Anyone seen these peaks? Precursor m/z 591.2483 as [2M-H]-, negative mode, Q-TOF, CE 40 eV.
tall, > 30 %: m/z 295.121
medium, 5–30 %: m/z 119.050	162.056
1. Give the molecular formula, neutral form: C16H16N4O2
2. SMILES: c1(C(C)NC(=O)c2ccnc3c2ncn3C)cccc(O)c1
3. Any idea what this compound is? N-[(1R)-1-(3-hydroxyphenyl)ethyl]-3-methyl-3H-imidazo[4,5-b]pyridine-7-carboxamide
